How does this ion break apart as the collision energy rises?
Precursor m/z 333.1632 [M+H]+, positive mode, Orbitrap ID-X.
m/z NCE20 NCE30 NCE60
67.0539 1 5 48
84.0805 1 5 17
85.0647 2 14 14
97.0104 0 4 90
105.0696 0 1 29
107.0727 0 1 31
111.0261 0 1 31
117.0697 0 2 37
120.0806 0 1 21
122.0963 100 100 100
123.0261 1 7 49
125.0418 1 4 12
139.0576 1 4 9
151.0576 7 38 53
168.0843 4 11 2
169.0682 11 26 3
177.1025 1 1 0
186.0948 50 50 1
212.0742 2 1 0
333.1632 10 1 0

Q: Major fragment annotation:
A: 186.0948 C9H16NOS+; 169.0682 C9H13OS+; 168.0843 C9H14NS+; 151.0576 C9H11S+; 125.0418 C7H9S+; 123.0261 C7H7S+; 122.0963 C8H12N+; 120.0806 C8H10N+
Q: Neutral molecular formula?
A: C18H24N2O2S
Q: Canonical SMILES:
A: Cc1ccc(NC(=O)NCCC(CCO)c2cccs2)cc1C
